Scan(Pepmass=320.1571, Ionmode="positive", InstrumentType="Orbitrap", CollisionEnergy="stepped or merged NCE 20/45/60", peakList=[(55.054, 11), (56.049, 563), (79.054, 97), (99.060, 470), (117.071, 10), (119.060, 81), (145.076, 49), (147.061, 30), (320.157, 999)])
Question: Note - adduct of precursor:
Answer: [M+H]+
Question: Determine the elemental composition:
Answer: C17H19F2N3O
Question: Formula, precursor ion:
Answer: C17H20F2N3O+
Question: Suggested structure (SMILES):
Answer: O=C(C1CCC(F)(F)CC1)N1CC(n2cnc3ccccc32)C1
